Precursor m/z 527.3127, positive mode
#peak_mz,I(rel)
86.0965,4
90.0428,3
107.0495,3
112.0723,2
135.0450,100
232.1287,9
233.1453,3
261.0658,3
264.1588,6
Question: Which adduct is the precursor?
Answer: [2M+H]+
Question: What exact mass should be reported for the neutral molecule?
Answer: 263.1521
Question: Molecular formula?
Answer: C15H21NO3
Question: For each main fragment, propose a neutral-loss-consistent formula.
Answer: 264.1588 C15H22NO3+; 135.0450 C8H7O2+; 86.0965 C5H12N+
Question: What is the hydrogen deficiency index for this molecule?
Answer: 6
Question: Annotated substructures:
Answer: amide, alcohol, methoxy, benzene ring
Question: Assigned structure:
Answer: COC1CCCN(C(=O)c2cccc(CO)c2)CC1
Question: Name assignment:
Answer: [3-(4-methoxyazepane-1-carbonyl)phenyl]methanol
Question: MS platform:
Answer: Bruker timsTOF Pro 2
Question: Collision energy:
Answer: 60 eV
Question: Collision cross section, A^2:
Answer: 224.9
